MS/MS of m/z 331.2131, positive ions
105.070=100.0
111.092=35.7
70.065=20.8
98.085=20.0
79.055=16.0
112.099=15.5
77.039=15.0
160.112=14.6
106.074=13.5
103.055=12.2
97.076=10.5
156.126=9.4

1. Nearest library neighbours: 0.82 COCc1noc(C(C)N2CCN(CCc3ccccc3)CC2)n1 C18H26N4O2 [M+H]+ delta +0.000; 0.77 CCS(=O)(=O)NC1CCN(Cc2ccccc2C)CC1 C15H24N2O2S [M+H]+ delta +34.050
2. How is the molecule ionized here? [M+H]+
3. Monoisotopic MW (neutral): 330.2056
4. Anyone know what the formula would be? C18H26N4O2
5. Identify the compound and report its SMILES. N1(C(=O)CN2CCN(CCc3ccccc3)CC2)CCNC(=O)C1
6. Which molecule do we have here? 4-{2-[4-(2-phenylethyl)piperazin-1-yl]acetyl}piperazin-2-one
7. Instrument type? Bruker timsTOF Pro 2
8. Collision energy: 60 eV
9. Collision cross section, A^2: 177.4
